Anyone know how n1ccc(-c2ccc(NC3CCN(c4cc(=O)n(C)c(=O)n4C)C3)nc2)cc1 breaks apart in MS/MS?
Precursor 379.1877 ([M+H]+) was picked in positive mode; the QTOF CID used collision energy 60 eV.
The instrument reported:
Large: 224.119 [C14H14N3+]; 184.088 [C11H10N3+]; 155.062 [C10H7N2+]. Medium: 196.088 [C12H10N3+]; 209.095; 208.090; 197.104 [C8H13N4O2+]; 157.077 [C10H9N2+]; 239.130 [C14H15N4+]; 222.103 [C14H12N3+]; 239.093; 207.093 [C14H11N2+]. Small: 195.092 [C13H11N2+]; 171.079; 172.088 [C10H10N3+]; 267.125; 170.084; 128.050 [C9H6N+].
